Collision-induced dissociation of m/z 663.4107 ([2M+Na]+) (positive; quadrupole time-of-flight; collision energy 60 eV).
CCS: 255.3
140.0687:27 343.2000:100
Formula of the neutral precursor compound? C18H28N2O3. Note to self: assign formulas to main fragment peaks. 343.2000 C18H28N2NaO3+, 140.0687 C5H11NNaO2+. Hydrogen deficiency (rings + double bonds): 6. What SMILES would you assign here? CCC(C)(C)c1ccc(CNC(=O)N2CC(O)CC2CO)cc1.
